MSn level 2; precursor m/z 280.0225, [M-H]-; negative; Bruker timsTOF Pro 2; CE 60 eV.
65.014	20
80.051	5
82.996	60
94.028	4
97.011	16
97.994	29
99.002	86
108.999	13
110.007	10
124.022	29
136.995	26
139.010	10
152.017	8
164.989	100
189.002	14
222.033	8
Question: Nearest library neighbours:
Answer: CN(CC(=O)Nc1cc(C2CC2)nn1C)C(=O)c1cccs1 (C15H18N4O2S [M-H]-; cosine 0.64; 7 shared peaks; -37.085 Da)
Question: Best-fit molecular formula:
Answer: C11H11N3O2S2
Question: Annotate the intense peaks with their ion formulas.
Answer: 164.989 C7H3NO2S-; 136.995 C6H3NOS-; 124.022 C6H6NS-; 108.999 C5H3NS-; 99.002 C3H3N2S-; 97.994 C3H2N2S-; 82.996 C4H3S-; 65.014 C3HN2-
Question: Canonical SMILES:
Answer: CN(CC(=O)Nc1nccs1)C(=O)c1ccsc1
